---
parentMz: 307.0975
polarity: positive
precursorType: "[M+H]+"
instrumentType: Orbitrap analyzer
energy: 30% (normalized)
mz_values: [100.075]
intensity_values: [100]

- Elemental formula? C12H14N6O2S
- Assign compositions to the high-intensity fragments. 100.075 C5H10NO+
- Which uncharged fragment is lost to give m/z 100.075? C7H5N5OS
- Deduced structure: Cc1cc(-c2nn3c(CN4CCOCC4)nnc3s2)no1
